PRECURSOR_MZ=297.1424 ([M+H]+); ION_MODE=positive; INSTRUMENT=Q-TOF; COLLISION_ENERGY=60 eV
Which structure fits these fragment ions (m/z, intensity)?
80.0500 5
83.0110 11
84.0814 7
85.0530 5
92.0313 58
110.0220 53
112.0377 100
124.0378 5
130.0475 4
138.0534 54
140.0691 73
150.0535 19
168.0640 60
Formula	C12H19F3N2O3
Smiles	FC(F)(F)CN1CCOCC1C(=O)N1CCC(C)(O)C1
